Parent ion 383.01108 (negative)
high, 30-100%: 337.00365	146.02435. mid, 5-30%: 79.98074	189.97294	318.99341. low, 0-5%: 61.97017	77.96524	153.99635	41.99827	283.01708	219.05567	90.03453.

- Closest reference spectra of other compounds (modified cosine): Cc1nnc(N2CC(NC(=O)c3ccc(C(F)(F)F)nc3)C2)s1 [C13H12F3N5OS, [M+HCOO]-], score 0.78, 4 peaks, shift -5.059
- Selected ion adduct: [M+HCOO]-
- Predicted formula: C14H11ClN2O4S
- Annotated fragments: 318.99341 C14H8ClN2O3S-; 189.97294 C6H5ClNO2S-; 146.02435 C8H4NO2-; 79.98074 H2NO2S-; 61.97017 NOS-
- Which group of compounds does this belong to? Isoindoles and derivatives / Isoindolines
- What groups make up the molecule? lactam, alcohol, sulfonamide, benzene ring, aryl chloride
- Enter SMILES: NS(=O)(=O)c1cc(C2(O)NC(=O)c3ccccc32)ccc1Cl
- Which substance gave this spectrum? chlorthalidone
- Which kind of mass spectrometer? Orbitrap ID-X, MSn scans merged into one pseudo-MS2
- Collision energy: NCE 15/20/40/60 merged
